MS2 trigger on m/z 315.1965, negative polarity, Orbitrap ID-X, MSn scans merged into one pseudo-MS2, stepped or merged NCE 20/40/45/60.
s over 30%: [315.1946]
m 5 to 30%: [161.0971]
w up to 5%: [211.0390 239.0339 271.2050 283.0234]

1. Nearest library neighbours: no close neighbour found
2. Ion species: [M-H]-
3. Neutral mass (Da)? 316.2038
4. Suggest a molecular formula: C20H28O3
5. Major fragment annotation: 161.0971 C11H13O-
6. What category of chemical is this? Diterpenoids
7. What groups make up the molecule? carboxylic acid; ketone
8. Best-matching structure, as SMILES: CC(C)C1=CC2=CCC3C(C)(C(=O)O)CCCC3(C)C2CC1=O
9. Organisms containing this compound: Pinus sylvestris
